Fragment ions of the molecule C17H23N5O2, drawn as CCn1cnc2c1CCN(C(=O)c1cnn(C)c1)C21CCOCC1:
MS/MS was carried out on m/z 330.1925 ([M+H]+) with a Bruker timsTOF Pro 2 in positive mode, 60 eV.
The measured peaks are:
mz,intensity,formula
91.055,5,
109.040,100,C5H5N2O+
117.058,5,C8H7N+
118.063,7,
119.063,20,C7H7N2+
120.082,12,C8H10N+
130.066,6,C9H8N+
131.062,18,C8H7N2+
133.078,20,C8H9N2+
134.085,11,C8H10N2+
145.077,14,C9H9N2+
146.085,9,C9H10N2+
147.092,23,C9H11N2+
157.077,5,C10H9N2+
159.093,8,C10H11N2+
160.100,13,C10H12N2+
161.108,19,C10H13N2+
163.124,6,C10H15N2+
175.124,12,C11H15N2+
Collision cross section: 179.2
